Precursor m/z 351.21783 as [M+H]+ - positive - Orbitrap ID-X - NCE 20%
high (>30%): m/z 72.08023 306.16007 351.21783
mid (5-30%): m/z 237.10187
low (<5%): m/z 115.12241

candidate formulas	C17H31FO6 (+0.2 ppm), C21H26N4O (-0.3 ppm), C11H24F2N10O (+0.8 ppm); 13 CHNOPSFCl formulas within 5 ppm
formula	C21H26N4O
fragments	306.16007 C19H20N3O+, 237.10187 C15H13N2O+, 72.08023 C4H10N+
neutral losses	C2H7N (dimethylamine or ethylamine) to 306.16007
smiles	c1(-c2ccc(OC)cc2)nc(N(CC)CCN(C)C)c2ccccc2n1
name	N-[2-(DIMETHYLAMINO)ETHYL]-N-ETHYL-2-(4-METHOXYPHENYL)QUINAZOLIN-4-AMINE
